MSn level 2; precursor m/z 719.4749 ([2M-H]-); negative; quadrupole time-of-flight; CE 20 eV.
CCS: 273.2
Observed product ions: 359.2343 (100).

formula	C21H32N2O3
rdbe	7
